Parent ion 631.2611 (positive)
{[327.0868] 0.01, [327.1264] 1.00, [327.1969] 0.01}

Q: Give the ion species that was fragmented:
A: [2M+Na]+
Q: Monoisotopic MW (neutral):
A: 304.1358
Q: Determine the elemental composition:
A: C15H20N4OS
Q: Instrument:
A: Bruker timsTOF Pro 2
Q: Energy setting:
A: 60 eV
Q: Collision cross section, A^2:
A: 246.0
